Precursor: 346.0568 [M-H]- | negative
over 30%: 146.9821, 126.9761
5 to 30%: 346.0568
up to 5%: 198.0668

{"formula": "C17H12ClF2N3O", "smiles": "Clc1cc(F)c(C(=O)Nc2cccc(-c3nccn3C)c2)cc1F", "instrument": "Bruker timsTOF Pro 2", "collision_energy": "20/40/60 eV combined", "ccs": "179.7"}
